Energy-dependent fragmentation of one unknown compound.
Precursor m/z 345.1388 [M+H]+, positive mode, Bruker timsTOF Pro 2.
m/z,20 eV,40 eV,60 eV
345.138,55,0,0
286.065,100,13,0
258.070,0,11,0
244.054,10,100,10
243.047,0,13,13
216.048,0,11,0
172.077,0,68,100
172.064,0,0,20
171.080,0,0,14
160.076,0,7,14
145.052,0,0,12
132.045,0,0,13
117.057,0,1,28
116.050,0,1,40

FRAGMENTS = 286.065 C14H12N3O2S+; 258.070 C13H12N3OS+; 244.054 C12H10N3OS+
FORMULA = C17H20N4O2S
SMILES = COc1ccc2c(C)cc3nnc(SCC(=O)NC(C)C)n3c2c1
